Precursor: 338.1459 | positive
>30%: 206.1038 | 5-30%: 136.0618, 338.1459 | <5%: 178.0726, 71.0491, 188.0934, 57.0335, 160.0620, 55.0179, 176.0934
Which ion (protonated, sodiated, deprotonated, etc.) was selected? [M+H]+
What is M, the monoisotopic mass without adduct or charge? 337.1386
Chemical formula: C14H19N5O5
What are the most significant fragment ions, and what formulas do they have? 206.1038 C9H12N5O+, 178.0726 C7H8N5O+, 136.0618 C5H6N5+
Class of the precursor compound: Nucleosides, nucleotides, and analogues / Purine nucleosides
Name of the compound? Tecadenoson
2D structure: OCC1OC(n2cnc3c(NC4CCOC4)ncnc32)C(O)C1O
Instrument: Orbitrap ID-X
CE: NCE 20/30/60 merged
